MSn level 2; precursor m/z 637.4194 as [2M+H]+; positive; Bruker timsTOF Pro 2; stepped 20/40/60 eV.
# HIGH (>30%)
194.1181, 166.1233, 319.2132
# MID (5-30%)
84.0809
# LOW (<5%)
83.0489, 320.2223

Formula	C17H26N4O2
Name	1-(2-methylcyclopropanecarbonyl)-N-(5-propyl-1H-pyrazol-3-yl)piperidine-2-carboxamide
Smiles	CCCc1cc(NC(=O)C2CCCCN2C(=O)C2CC2C)n[nH]1
